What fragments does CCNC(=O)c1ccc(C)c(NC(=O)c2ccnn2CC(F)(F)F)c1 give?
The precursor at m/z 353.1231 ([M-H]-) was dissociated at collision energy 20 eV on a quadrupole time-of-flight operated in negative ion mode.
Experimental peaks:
[152.0265, 16]
[203.0827, 2]
[222.0680, 10]
[293.1049, 34]
[313.1111, 100]
[353.1230, 7]
